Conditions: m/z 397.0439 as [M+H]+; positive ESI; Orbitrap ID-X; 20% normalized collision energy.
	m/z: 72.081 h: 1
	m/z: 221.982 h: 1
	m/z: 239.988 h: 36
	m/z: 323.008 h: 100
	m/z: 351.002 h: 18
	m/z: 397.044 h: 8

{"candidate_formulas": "C15H5FN8O5 (-0.2 ppm), C17H17ClN2O3S2 (-0.7 ppm), C9H10ClF5N6O4 (-1.5 ppm), C17H9ClN6O4 (-1.9 ppm), C12H20ClF2O6PS (-2.2 ppm); 122 CHNOPSFCl formulas within 5 ppm", "formula": "C17H17ClN2O3S2", "fragments": "351.002 C15H12ClN2O2S2+; 323.008 C14H12ClN2OS2+", "smiles": "CCOC(=O)C1CSCCN1C(=O)c1csc(-c2ccccc2Cl)n1"}
